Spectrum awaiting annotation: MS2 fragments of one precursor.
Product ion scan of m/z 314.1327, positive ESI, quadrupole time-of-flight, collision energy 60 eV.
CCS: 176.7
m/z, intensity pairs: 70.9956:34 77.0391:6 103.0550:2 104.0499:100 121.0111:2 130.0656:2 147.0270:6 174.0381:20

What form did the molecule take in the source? [M+H]+. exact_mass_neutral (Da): 313.1249. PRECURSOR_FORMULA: C17H20N3OS+. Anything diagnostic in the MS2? 77.0391 = phenyl. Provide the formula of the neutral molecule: C17H19N3OS. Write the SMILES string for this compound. O=C(NC1CN(Cc2csc(-c3ccccc3)n2)C1)C1CC1. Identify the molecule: N-{1-[(2-phenyl-1,3-thiazol-4-yl)methyl]azetidin-3-yl}cyclopropanecarboxamide.
